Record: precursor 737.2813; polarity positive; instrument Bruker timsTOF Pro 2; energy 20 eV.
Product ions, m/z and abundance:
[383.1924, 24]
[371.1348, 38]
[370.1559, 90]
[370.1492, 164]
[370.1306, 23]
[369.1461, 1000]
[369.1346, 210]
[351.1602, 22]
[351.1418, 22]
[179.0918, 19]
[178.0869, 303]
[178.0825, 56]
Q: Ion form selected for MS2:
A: [2M+H]+
Q: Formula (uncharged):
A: C20H20N2O5
Q: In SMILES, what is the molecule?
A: COc1cccc(C(=O)NCC(=O)N2CCc3ccccc3C2C(=O)O)c1
